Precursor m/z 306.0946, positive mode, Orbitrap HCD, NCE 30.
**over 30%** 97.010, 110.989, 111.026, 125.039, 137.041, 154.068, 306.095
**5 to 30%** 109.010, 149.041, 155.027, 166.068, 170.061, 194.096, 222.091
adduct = [M+H]+
neutral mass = 305.0886
candidate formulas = C10H21ClFNO4S (+3.1 ppm), C16H16FNO2S (-4.1 ppm), C12H12FN7S (+4.7 ppm); 25 CHNOPSFCl formulas within 5 ppm
formula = C16H16FNO2S
smiles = O=C(COc1ccccc1F)NCC1(c2cccs2)CC1
